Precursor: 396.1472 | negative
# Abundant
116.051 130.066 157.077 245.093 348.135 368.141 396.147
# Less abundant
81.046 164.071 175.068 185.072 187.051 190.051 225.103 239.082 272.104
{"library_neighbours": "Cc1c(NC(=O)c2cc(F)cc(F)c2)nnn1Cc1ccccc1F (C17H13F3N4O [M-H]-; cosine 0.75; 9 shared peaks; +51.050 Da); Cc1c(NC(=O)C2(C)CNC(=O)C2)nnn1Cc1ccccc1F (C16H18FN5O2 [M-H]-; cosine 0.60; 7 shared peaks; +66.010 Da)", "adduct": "[M-H]-", "formula": "C20H20FN5O3", "precursor_ion": "C20H19FN5O3-", "smiles": "c1(C)c(NC(=O)C2CC(=O)N(Cc3ccco3)C2)nnn1Cc1ccccc1F", "instrument": "Bruker timsTOF Pro 2", "collision_energy": "20/40/60 eV combined", "ccs": "200.8"}
